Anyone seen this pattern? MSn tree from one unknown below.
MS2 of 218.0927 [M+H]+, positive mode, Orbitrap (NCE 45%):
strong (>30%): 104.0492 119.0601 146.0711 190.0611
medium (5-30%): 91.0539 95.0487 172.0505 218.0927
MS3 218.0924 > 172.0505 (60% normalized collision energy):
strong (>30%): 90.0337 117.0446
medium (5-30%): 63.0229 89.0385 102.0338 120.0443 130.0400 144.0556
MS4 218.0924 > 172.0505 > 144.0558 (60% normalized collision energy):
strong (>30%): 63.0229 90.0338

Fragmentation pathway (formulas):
C11H12N3O2+ -(C2H6O)-> C9H6N3O+ -(CO)-> C8H6N3+
Q: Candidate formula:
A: C11H11N3O2
Q: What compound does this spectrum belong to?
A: 4-(4-ethyl-4H-1,2,4-triazol-3-yl)benzoic acid
Q: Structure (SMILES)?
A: CCn1cnnc1-c1ccc(C(=O)O)cc1
